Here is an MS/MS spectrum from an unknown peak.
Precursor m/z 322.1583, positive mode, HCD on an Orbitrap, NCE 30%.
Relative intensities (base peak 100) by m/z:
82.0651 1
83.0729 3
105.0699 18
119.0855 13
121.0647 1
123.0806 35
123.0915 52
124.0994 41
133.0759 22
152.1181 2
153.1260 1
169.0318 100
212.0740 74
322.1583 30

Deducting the [M+H]+ adduct from the precursor gives 322.1583 - 1.0073 = 321.1510 Da.
Entry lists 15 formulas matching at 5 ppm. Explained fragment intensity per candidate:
C16H23N3O2S -0.2 ppm, 100%
C14H17F2N7 -1.0 ppm, 90%
C13H24FN3O3S -3.8 ppm, 94%
The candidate C16H23N3O2S wins on explained fragment intensity; error -0.2 ppm, RDBE 7.
Explained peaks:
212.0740 C10H14NO2S+, loss of C6H10N2
169.0318 C8H9O2S+, loss of C8H15N3
133.0759 C8H9N2+, loss of C8H15NO2S
124.0994 C7H12N2+, loss of C9H12NO2S
123.0915 C7H11N2+, loss of C9H13NO2S
The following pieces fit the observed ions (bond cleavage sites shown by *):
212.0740 *CN(C)S(=O)(=O)c1cc(C)ccc1C
169.0318 *S(=O)(=O)c1cc(C)ccc1C
124.0994 *Cc1c(C)nn(C)c1C
123.0915 *Cc1c(C)nn(C)c1C
The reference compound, c1(C)c(CN(C)S(=O)(=O)c2cc(C)ccc2C)c(C)nn1C, has the formula C16H23N3O2S.
